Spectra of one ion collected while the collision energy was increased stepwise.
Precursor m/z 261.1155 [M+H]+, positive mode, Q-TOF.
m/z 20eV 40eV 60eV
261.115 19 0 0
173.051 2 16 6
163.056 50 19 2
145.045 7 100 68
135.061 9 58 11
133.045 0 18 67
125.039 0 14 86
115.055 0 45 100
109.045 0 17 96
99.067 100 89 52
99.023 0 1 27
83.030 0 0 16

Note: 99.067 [C3H7N4+] is the top peak at low CE, replaced by 115.055 [C9H7+] once the energy is high.
FORMULA	C13H13FN4O
SMILES	Cn1cnnc1NC(=O)C1CC1c1ccc(F)cc1
